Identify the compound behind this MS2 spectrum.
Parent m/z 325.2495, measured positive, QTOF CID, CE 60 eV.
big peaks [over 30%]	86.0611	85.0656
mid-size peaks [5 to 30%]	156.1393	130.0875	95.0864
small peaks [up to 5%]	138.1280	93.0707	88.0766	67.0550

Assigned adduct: [M+H]+. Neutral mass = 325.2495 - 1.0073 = 324.2422 Da.
12 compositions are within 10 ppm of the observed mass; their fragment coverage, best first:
C18H32N2O3 +2.9 ppm, 100%
C16H29FN6 -4.8 ppm, 97%
C11H32N8OS +0.8 ppm, 79%
Discriminating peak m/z 130.0875: C18H32N2O3 explains as C6H12NO2+; C16H29FN6 has no candidate.
Formula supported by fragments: C18H32N2O3, +2.9 ppm, RDBE 4.
Consistent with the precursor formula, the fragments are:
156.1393 C9H18NO+, loss of C9H15NO2
130.0875 C6H12NO2+, loss of C12H21NO
95.0864 C7H11+, loss of C11H22N2O3
93.0707 C7H9+, loss of C11H24N2O3
88.0766 C4H10NO+, loss of C14H23NO2
86.0611 C4H8NO+, loss of C14H25NO2
85.0656 C5H9O+, loss of C13H24N2O2
Putative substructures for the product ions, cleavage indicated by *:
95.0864 *CC1(*)CCCCC1
93.0707 *CC1(*)CCCCC1
88.0766 *CCN(*)C(C)=O
86.0611 *CCN(*)C(C)=O
Verdict: 1-{4-[2-(oxan-2-yloxy)ethyl]-1,4-diazaspiro[5.5]undecan-1-yl}ethan-1-one, formula C18H32N2O3, SMILES CC(=O)N1CCN(CCOC2CCCCO2)CC12CCCCC2.
